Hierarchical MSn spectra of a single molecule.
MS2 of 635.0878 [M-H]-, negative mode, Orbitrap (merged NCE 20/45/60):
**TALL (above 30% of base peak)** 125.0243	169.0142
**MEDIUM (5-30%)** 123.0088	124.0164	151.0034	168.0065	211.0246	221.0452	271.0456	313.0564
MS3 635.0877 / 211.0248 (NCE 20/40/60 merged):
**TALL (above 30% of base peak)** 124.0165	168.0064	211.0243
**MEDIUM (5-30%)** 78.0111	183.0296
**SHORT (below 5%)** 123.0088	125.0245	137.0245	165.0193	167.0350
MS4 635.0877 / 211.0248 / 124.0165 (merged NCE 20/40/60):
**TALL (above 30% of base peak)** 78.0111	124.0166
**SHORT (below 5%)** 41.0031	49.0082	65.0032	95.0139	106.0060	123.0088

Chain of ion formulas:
C27H23O18-, minus C18H16O12 gives C9H7O6-, minus C3H3O3 gives C6H4O3-
- Which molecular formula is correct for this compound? C27H24O18
- SMILES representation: O=C(OCC1OC(OC(=O)c2cc(O)c(O)c(O)c2)C(O)C(OC(=O)c2cc(O)c(O)c(O)c2)C1O)c1cc(O)c(O)c(O)c1
- Name: 1,3,6-Tris-o-(3,4,5-trihydroxybenzoyl)hexopyranose
